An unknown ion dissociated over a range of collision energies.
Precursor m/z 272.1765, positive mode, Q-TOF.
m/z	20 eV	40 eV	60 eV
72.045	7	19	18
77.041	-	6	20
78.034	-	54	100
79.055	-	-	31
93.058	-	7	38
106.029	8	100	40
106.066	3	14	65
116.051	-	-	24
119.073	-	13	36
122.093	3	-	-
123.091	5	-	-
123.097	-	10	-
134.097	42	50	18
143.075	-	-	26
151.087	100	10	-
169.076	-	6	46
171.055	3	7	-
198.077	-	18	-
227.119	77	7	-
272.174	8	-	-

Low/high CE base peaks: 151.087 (C8H11N2O+) / 78.034 (C5H4N+).
adduct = [M+H]+
fragments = 227.119 C14H15N2O+, 198.077 C12H10N2O+, 169.076 C11H9N2+, 151.087 C8H11N2O+, 134.097 C9H12N+, 119.073 C8H9N+, 116.051 C8H6N+, 106.066 C7H8N+
formula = C16H21N3O
smiles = CCN(Cc1ccc(C(=O)N(C)C)[nH]1)c1ccccc1
